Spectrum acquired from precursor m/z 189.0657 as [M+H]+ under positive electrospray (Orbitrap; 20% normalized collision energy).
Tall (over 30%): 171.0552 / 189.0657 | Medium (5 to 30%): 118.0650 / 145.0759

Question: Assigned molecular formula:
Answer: C10H8N2O2
Question: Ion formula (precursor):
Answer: C10H9N2O2+
Question: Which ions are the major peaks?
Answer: 171.0552 C10H7N2O+; 145.0759 C9H9N2+
Question: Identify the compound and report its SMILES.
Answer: O=C(O)c1ccnn1-c1ccccc1
